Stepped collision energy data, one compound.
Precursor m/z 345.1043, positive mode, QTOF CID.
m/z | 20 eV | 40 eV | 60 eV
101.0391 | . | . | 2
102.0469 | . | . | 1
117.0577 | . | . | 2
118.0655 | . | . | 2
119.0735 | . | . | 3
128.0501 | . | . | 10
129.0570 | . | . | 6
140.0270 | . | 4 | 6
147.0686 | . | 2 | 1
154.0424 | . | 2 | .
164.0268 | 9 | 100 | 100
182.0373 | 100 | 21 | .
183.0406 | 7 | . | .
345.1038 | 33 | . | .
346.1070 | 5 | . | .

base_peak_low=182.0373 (C9H9ClNO+); base_peak_high=164.0268 (C9H7ClN+)
ADDUCT	[M+H]+
FRAGMENTS	182.0373 C9H9ClNO+, 164.0268 C9H7ClN+, 128.0501 C9H6N+
FORMULA	C15H21ClN2O3S
NAME	5-chloro-N-[(1,1-dioxo-1lambda6-thian-4-yl)methyl]-2-(ethylamino)benzamide
SMILES	CCNc1ccc(Cl)cc1C(=O)NCC1CCS(=O)(=O)CC1
